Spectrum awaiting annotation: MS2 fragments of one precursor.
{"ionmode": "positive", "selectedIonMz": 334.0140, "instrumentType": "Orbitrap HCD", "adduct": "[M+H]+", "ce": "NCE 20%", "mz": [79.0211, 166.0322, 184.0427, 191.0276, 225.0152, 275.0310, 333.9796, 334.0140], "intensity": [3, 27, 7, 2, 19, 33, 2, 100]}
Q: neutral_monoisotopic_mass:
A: 333.0064
Q: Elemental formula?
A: C14H11N3OS3
Q: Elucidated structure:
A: Cc1sc2nc3n(c(=O)c2c1C)N=C(c1cccs1)CS3
